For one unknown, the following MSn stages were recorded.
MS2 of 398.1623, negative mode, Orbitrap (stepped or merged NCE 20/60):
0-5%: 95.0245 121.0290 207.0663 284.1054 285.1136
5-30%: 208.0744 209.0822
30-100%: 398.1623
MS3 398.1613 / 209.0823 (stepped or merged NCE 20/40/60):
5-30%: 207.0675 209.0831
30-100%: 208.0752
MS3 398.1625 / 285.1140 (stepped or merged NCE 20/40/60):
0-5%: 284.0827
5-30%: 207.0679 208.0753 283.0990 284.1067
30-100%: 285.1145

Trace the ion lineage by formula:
C23H20N5O2-, minus C11H11NO2 gives C12H9N4-
C23H20N5O2-, minus C5H7NO2 gives C18H13N4-
What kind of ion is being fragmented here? [M-H]-. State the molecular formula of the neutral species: C23H21N5O2. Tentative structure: c1ccc(-c2nc3cnccn3c2Nc2cccc(C(=O)N3CCOCC3)c2)cc1. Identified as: N-[3-(MORPHOLINE-4-CARBONYL)PHENYL]-2-PHENYLIMIDAZO[1,2-A]PYRAZIN-3-AMINE.
